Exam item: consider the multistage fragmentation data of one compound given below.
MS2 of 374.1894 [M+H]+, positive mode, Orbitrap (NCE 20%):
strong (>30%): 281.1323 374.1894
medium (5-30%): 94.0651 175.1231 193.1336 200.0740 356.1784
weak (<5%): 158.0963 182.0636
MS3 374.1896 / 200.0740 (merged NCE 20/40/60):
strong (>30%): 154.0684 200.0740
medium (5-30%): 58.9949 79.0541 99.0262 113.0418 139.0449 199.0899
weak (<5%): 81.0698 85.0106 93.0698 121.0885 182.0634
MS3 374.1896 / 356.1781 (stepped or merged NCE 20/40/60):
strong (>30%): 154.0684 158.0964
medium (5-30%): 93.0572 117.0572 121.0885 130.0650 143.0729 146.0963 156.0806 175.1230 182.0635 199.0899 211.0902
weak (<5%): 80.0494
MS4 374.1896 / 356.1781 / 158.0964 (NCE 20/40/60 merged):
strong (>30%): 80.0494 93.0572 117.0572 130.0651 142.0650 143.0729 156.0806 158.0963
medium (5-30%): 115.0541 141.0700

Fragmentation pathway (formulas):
C20H28N3O2S+, minus H2O gives C20H26N3OS+, minus C9H14N2OS gives C11H12N+
From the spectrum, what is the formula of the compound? C20H27N3O2S. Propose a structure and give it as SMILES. C(c1ccncc1)C1(O)CCN(C(=O)Cc2nc(C(C)C)c(C)s2)CC1.
